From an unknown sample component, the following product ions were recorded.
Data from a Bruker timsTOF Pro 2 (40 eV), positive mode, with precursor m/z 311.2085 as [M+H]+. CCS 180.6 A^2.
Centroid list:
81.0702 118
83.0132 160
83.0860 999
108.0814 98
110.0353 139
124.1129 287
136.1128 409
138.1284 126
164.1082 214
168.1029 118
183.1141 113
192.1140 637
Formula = C15H26N4O3
Smiles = Cc1c(C(=O)NCC(C)(CO)CO)nnn1CC1CCCC1
